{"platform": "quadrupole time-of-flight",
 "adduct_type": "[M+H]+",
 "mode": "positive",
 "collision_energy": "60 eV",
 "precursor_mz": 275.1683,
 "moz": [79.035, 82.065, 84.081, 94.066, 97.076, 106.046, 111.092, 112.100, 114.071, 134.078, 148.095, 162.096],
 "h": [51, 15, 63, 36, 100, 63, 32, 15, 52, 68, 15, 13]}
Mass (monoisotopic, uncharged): 274.1605
Can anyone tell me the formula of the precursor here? C12H21F2N4O+
Interpreted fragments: 134.078 C6H10F2N+, 97.076 C5H9N2+, 84.081 C5H10N+
Empirical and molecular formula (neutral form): C12H20F2N4O
Structural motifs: tertiary amine; piperazine
Which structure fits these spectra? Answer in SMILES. Cc1noc(C(C)N2CCN(CC(C)(F)F)CC2)n1
